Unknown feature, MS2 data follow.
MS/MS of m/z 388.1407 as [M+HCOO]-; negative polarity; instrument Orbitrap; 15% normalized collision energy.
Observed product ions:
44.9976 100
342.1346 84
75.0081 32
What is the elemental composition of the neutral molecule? C19H21NO5
Structure, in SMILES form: Cc1ccccc1OCC(=O)NCC(C)(O)c1ccc2c(c1)OCO2
